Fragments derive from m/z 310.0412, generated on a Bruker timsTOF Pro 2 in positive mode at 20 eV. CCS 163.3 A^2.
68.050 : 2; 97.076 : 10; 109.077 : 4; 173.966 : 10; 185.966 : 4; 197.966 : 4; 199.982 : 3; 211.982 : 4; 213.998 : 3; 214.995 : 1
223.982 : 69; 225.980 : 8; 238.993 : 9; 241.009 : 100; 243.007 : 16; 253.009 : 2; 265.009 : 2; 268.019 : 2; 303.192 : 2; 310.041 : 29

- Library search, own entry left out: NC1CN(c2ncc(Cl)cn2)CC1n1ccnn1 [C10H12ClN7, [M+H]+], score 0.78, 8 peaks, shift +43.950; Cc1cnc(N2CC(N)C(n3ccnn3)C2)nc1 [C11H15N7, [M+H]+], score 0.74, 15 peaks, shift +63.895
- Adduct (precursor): [M+H]+
- What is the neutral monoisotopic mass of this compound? 309.0338
- Formula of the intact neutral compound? C10H12BrN7
- Fragment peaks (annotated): 241.009 C8H10BrN4+; 223.982 C8H7BrN3+; 173.966 C4H5BrN3+
- Enter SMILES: NC1CN(c2ncc(Br)cn2)CC1n1ccnn1
